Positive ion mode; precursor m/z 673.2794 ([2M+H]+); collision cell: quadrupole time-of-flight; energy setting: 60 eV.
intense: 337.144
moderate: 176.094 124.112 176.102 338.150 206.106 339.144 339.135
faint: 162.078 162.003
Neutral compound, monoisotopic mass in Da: 336.1368. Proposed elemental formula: C14H20N6O2S. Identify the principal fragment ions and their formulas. 176.094 C8H10N5+; 162.078 C7H8N5+. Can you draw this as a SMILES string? c12ncnn1c(N1CC(S(=O)(=O)NC3CCCC3)C1)cc(C)n2. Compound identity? N-cyclopentyl-1-{5-methyl-[1,2,4]triazolo[1,5-a]pyrimidin-7-yl}azetidine-3-sulfonamide.
